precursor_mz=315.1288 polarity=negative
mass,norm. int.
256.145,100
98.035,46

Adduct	[M-H]-
Candidate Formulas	C16H20N4OS (+0.9 ppm), C13H21FN4O2S (-2.7 ppm), C13H18F2N4O3 (+4.4 ppm), C21H17FN2 (-4.7 ppm), C15H24O5S (+5.2 ppm); 43 CHNOPSFCl formulas within 10 ppm
Formula	C16H20N4OS
Rdbe	9
Groups	urea, benzene ring
Smiles	CN(C(=O)Nc1nncs1)C1CCC(c2ccccc2)CC1
Instrument	Bruker timsTOF Pro 2
Collision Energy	60 eV
Ccs	185.5
